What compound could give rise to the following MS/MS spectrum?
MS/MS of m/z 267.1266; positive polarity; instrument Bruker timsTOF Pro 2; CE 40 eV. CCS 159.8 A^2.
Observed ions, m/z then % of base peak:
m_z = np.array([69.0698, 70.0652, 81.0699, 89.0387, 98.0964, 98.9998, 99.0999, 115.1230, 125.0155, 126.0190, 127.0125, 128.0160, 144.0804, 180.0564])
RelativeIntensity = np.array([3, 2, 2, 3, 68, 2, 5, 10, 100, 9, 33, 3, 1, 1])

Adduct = [M+H]+
Neutral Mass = 266.1186
Precursor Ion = C14H20ClN2O+
Fragments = 125.0155 C7H6Cl+, 115.1230 C6H15N2+, 98.0964 C6H12N+, 89.0387 C7H5+
Diagnostic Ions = 125.0155 = chlorobenzyl
Formula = C14H19ClN2O
Rdbe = 6
Groups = amide; primary amine; benzene ring; piperidine; aryl chloride
Smiles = NCC1CCCN(C(=O)Cc2cccc(Cl)c2)C1
